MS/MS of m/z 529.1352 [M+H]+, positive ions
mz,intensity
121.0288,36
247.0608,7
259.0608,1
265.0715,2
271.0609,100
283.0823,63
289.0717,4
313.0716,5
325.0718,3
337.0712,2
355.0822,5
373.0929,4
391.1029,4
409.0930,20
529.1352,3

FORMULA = C26H24O12
SMILES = O=C(OC1C(c2c(O)cc(O)c(C(=O)c3ccc(O)cc3)c2O)OC(CO)C(O)C1O)c1ccc(O)cc1
NAME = 3-[2-O-(4-Hydroxybenzoyl)-beta-D-glucopyranosyl]-2,4,4',6-tetrahydroxybenzophenone
INSTRUMENT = Orbitrap ID-X
COLLISION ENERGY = NCE 15
